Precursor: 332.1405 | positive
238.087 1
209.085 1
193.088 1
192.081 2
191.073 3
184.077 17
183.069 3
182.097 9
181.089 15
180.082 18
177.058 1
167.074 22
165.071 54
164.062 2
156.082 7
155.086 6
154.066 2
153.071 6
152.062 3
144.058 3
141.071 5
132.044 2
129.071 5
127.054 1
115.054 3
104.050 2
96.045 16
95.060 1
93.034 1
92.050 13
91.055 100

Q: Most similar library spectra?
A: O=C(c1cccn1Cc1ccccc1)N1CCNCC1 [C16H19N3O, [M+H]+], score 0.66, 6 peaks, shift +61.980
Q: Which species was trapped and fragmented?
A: [M+H]+
Q: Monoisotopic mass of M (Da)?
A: 331.1321
Q: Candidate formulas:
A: C20H17N3O2 (+3.5 ppm), C10H15F2N9O2 (+4.7 ppm), C13H14FN9O (+8.1 ppm), C12H24F2NO5P (-8.4 ppm), C11H25NO8S (+9.5 ppm); 55 CHNOPSFCl formulas within 10 ppm
Q: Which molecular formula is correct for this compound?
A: C20H17N3O2
Q: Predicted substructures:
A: amide; benzene ring; pyridine
Q: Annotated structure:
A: O=C(Cc1ccccc1)Nc1cccc(C(=O)Nc2ccccn2)c1
Q: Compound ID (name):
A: 3-(2-phenylacetamido)-N-(pyridin-2-yl)benzamide
Q: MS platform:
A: Bruker timsTOF Pro 2
Q: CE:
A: 60 eV
Q: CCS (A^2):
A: 191.2
